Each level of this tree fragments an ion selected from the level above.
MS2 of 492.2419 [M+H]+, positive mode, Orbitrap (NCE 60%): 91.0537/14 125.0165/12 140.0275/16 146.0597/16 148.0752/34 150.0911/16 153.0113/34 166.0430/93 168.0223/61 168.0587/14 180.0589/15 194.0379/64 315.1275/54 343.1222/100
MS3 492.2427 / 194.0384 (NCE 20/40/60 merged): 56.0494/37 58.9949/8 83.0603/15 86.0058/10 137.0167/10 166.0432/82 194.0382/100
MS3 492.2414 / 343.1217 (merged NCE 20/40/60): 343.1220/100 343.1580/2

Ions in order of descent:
C27H34N5O2S+, minus C19H26N2O gives C8H8N3OS+
C27H34N5O2S+, minus C10H15N gives C17H19N4O2S+
{"formula": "C27H33N5O2S", "smiles": "COc1ccccc1N1CCN(c2cc(SCC(=O)NC(C)CCc3ccccc3)ncn2)CC1", "name": "2-({6-[4-(2-METHOXYPHENYL)PIPERAZIN-1-YL]PYRIMIDIN-4-YL}SULFANYL)-N-(4-PHENYLBUTAN-2-YL)ACETAMIDE"}
